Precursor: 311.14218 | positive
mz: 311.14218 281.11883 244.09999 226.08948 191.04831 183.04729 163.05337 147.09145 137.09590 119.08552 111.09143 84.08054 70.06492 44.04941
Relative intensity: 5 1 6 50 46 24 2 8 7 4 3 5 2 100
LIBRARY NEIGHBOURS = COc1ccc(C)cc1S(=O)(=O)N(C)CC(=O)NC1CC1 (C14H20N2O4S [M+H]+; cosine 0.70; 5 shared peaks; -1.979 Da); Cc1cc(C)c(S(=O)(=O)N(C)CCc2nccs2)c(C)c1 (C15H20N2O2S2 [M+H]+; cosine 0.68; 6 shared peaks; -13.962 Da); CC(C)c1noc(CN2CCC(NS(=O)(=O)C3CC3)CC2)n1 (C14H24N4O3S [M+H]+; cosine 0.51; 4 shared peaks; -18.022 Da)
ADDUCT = [M+H]+
NEUTRAL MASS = 310.1351
FORMULA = C15H22N2O3S
PRECURSOR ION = C15H23N2O3S+
SMILES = Cc1cc(C)c(S(=O)(=O)N(C)CC(=O)NC2CC2)c(C)c1
NAME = N-cyclopropyl-2-[(mesitylsulfonyl)(methyl)amino]acetamide
INSTRUMENT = Orbitrap ID-X
COLLISION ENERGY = 15% (normalized)
